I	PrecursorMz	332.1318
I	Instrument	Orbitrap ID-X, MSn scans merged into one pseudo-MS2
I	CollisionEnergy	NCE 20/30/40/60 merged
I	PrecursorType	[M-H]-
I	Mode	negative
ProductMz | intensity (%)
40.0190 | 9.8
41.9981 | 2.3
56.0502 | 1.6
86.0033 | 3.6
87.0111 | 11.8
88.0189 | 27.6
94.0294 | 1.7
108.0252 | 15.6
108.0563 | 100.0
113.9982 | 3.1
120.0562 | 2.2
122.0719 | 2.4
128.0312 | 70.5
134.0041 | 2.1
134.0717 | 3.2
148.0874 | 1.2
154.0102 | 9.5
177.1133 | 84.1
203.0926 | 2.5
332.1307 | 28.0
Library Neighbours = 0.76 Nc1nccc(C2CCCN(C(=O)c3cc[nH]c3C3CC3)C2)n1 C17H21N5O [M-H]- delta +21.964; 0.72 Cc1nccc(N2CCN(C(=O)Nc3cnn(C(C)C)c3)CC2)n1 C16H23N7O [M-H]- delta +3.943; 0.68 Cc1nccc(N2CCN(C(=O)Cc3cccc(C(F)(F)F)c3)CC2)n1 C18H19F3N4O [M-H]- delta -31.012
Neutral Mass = 333.1401
Formula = C16H17F2N5O
Fragments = 177.1133 C9H13N4-; 134.0717 C7H8N3-; 128.0312 C6H4F2N-; 108.0563 C5H6N3-; 108.0252 C6H3FN-; 88.0189 C6H2N-; 86.0033 C6N-; 40.0190 C2H2N-
Diagnostic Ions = 41.9981 = cyanate
Smiles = Cc1ccc(N2CCN(C(=O)Nc3cc(F)cc(F)c3)CC2)nn1
Name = N-(3,5-difluorophenyl)-4-(6-methylpyridazin-3-yl)piperazine-1-carboxamide
